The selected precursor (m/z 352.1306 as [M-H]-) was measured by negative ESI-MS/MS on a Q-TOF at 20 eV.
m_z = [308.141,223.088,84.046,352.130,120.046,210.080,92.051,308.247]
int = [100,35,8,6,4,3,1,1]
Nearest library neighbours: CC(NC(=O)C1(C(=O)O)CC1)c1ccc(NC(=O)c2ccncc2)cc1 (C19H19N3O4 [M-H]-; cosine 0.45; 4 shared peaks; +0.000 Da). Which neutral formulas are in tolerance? C19H19N3O4 (+0.9 ppm), C17H21F2N3OS (+1.5 ppm), C16H20FN3O5 (-2.3 ppm), C11H21ClF5N5 (-7.6 ppm); 68 CHNOPSFCl formulas within 10 ppm. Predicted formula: C19H19N3O4. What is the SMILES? O=C(O)c1cccc(C(=O)NC(CN2CCCC2=O)c2ccccc2)n1.
